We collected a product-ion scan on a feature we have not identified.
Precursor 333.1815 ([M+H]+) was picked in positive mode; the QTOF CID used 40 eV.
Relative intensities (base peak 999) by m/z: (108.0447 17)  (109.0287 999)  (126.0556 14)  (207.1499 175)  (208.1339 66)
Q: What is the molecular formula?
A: C18H24N2O4
Q: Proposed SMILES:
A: Cc1occc1C(=O)NCC(CC(C)C)NC(=O)c1ccoc1C
